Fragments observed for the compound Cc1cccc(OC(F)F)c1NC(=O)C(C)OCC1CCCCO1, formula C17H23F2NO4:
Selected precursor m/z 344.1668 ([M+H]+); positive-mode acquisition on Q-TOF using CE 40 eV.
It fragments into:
strong (>30%): 160.076 [C10H10NO+] 99.081 [C6H11O+] 81.071 [C6H9+]
medium (5-30%): 180.083 134.060 [C8H8NO+] 79.055
weak (<5%): 200.088 [C10H12F2NO+] 154.067 142.066 133.066 132.082 132.045 117.058 107.050 [C7H7O+] 97.065 [C6H9O+] 77.039
